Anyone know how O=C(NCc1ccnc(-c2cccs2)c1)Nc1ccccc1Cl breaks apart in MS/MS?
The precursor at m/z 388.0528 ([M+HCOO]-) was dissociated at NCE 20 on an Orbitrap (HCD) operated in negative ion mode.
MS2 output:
strong (>30%): 126.0108 215.0274 342.0462 [C17H13ClN3OS-]
medium (5-30%): 175.0327
